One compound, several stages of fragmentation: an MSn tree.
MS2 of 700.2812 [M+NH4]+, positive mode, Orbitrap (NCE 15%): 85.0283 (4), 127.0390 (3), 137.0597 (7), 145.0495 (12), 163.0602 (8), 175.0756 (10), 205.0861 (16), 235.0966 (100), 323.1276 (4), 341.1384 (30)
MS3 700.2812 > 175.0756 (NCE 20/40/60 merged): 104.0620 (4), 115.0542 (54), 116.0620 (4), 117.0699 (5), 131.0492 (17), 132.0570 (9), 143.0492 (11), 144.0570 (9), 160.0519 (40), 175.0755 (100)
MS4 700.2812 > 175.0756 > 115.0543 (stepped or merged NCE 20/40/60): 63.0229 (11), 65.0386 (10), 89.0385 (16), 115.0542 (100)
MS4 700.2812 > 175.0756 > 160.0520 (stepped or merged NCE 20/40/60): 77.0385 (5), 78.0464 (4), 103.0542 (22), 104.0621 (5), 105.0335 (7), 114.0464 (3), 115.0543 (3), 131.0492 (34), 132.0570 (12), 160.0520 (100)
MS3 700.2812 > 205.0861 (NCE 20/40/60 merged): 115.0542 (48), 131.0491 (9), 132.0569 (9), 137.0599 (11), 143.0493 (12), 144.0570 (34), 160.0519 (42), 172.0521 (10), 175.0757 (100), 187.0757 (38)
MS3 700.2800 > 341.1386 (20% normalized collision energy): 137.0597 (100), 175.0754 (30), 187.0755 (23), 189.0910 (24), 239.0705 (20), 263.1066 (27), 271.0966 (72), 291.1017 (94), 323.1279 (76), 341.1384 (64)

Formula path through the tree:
C32H46NO16+ -(C21H35NO14)-> C11H11O2+ -(C2H4O2)-> C9H7+
C32H46NO16+ -(C21H35NO14)-> C11H11O2+ -(CH3)-> C10H8O2+
C32H46NO16+ -(C20H33NO13)-> C12H13O3+
C32H46NO16+ -(C12H25NO11)-> C20H21O5+
FORMULA	C32H42O16
NP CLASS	Shikimates and Phenylpropanoids > Lignans > Furofuranoid lignans
NAME	Pinoresinol diglucoside
SMILES	COc1cc(C2OCC3C(c4ccc(OC5OC(CO)C(O)C(O)C5O)c(OC)c4)OCC23)ccc1OC1OC(CO)C(O)C(O)C1O
REPORTED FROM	Eucommia ulmoides, Sedum sarmentosum, among others
